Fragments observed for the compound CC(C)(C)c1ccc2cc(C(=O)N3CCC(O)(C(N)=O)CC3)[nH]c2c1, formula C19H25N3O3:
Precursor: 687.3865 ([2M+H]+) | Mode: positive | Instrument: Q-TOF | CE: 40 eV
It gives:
+++ (30-100%) at m/z 200.1079 [C13H14NO+] 344.1974 [C19H26N3O3+].
++ (5-30%) at m/z 127.0875 [C6H11N2O+] 145.0980 [C6H13N2O2+] 171.0770 [C7H11N2O3+].
